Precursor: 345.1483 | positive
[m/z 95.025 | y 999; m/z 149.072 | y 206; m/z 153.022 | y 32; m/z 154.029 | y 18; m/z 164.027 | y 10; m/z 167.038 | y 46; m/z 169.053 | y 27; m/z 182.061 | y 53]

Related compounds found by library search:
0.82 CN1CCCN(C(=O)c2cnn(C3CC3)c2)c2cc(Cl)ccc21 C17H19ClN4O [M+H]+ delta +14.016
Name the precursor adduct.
[M+H]+
Formulas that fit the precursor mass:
C18H21ClN4O (+1.8 ppm), C16H26ClN2O2P (-3.0 ppm), C17H26Cl2N2O (-3.5 ppm); 70 CHNOPSFCl formulas within 10 ppm
Formula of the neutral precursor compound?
C18H21ClN4O
Key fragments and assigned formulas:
167.038 C8H8ClN2+; 153.022 C7H6ClN2+; 95.025 C4H3N2O+
Q: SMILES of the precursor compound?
CN1CCCN(C(=O)c2cnn(C3CCC3)c2)c2cc(Cl)ccc21
Instrument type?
Bruker timsTOF Pro 2
Collision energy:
60 eV
Collision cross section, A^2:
182.1
